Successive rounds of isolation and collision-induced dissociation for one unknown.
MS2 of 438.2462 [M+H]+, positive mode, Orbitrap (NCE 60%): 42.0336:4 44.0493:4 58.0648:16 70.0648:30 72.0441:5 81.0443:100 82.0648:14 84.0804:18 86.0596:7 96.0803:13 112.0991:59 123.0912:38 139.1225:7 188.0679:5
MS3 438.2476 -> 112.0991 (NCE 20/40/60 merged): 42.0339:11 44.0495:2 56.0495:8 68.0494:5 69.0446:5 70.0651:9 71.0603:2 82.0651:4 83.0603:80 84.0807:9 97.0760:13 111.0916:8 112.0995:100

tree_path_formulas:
C22H31F3N5O+ -(C16H19F3N3O)-> C6H12N2+
formula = C22H30F3N5O
smiles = CC(C(=O)Nc1ccccc1C(F)(F)F)N1CCCN(Cc2nccn2C(C)C)CC1
